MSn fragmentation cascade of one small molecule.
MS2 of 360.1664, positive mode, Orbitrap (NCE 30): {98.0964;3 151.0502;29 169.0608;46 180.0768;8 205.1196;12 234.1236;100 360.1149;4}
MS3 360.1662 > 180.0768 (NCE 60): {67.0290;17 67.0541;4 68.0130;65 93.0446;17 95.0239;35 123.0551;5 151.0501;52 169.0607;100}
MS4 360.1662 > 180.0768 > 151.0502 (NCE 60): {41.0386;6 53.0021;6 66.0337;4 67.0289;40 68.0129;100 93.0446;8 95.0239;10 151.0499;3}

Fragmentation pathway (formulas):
C17H22N5O4+ -(C9H12N2O2)-> C8H10N3O2+ -(CH3N)-> C7H7N2O2+
Adduct	[M+H]+
Formula	C17H21N5O4
Smiles	COc1cncc(OC2CCCN(C(=O)c3cc4n(n3)CCCO4)C2)n1
